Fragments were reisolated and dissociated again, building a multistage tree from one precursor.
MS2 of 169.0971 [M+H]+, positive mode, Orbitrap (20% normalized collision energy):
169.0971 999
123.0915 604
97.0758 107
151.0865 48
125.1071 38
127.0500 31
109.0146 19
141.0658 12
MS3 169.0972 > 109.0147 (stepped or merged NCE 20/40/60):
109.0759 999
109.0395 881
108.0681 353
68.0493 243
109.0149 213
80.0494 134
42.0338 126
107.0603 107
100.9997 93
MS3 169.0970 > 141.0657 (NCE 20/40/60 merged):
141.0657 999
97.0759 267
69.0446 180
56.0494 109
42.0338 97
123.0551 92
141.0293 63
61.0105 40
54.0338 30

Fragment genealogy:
C8H13N2O2+ -(C2H4)-> C6H9N2O2+
- Write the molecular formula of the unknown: C8H12N2O2
- Which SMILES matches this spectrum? C(=O)(O)C(C)c1c(C)n[nH]c1C
